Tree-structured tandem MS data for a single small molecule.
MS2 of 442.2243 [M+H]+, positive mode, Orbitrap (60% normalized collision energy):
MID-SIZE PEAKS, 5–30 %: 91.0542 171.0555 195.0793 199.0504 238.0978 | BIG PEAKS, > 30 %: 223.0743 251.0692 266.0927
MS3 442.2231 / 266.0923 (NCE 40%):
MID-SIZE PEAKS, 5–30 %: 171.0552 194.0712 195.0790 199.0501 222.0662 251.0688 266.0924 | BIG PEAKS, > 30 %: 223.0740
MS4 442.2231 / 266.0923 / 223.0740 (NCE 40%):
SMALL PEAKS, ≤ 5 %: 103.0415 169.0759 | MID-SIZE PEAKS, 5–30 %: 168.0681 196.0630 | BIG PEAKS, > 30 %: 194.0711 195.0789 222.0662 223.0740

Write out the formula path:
C26H28N5O2+, minus C11H16N2 gives C15H12N3O2+, minus C2H3O gives C13H9N3O+
Formula: C26H27N5O2
Smiles: COc1ccc(-n2ncc(C(=O)N3CCN(Cc4ccccc4)CC3)c2-n2cccc2)cc1
